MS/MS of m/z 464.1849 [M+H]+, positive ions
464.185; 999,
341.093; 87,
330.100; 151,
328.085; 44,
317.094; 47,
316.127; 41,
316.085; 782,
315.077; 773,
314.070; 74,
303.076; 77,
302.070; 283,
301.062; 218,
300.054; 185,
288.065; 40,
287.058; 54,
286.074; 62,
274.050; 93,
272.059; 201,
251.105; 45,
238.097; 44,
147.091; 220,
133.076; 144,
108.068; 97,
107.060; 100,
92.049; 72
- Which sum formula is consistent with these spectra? C25H26ClN5O2
- Label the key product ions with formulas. 316.085 C16H15ClN3O2+; 315.077 C16H14ClN3O2+; 147.091 C9H11N2+
- Assign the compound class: Organoheterocyclic compounds > Azoles > Imidazoles
- Structure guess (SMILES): c1c(Cl)c(OC)cc(OC)c1-c1cn2ccc(N3CCC(NCc4ccncc4)C3)cc2n1
- Instrument: Orbitrap ID-X
- CE: stepped or merged NCE 20/60
